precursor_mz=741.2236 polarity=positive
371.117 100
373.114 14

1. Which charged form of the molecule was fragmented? [2M+H]+
2. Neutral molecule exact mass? 370.1084
3. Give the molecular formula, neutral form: C20H19ClN2O3
4. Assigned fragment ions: 371.117 C20H20ClN2O3+
5. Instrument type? Bruker timsTOF Pro 2
6. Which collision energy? 20 eV
7. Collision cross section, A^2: 263.8
